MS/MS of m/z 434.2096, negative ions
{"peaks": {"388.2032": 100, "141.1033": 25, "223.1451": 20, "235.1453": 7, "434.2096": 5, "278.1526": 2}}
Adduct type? [M+HCOO]-
Suggest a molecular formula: C21H28FN3O3
Interpreted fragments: 388.2032 C21H27FN3O3-, 235.1453 C13H19N2O2-, 223.1451 C12H19N2O2-, 141.1033 C7H13N2O-
SMILES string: CC(=O)NC1CCCN(C(=O)C2CCCN(C(=O)Cc3ccc(F)cc3)C2)C1
Instrument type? Bruker timsTOF Pro 2
Collision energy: 20/40/60 eV combined
Collision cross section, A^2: 201.6
